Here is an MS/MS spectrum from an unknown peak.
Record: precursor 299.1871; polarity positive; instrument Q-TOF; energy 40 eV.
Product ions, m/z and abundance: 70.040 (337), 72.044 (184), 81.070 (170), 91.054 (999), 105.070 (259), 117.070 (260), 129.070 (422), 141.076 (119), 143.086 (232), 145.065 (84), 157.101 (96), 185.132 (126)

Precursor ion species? [M+H]+. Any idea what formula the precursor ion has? C17H23N4O+. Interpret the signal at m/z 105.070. C8H9+. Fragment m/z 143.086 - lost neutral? C6H12N4O. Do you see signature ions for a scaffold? 91.054 = benzyl/tropylium. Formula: C17H22N4O. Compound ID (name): N-(1-benzylcyclopentyl)-2-(1H-1,2,4-triazol-1-yl)propanamide. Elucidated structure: CC(C(=O)NC1(Cc2ccccc2)CCCC1)n1cncn1.
